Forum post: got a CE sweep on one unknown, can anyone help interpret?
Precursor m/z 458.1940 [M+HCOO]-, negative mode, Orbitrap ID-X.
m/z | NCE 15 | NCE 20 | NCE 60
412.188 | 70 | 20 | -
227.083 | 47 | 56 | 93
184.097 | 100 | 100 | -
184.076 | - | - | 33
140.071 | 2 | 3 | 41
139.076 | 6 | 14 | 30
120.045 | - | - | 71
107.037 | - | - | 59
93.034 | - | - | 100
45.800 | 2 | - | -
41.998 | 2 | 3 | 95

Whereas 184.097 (C9H14NO3-) is the most intense fragment under gentle conditions, 93.034 (C6H5O-) prevails under harsh ones.
{"fragments": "412.188 C22H26N3O5-; 227.083 C13H11N2O2-; 184.097 C9H14NO3-; 184.076 C12H10NO-; 140.071 C7H10NO2-; 139.076 C8H11O2-; 120.045 C7H6NO-; 107.037 C6H5NO-", "formula": "C22H27N3O5", "smiles": "NC(=O)c1ccccc1Oc1ccc(NC(=O)NC(CCO)C2CCOCC2)cc1"}
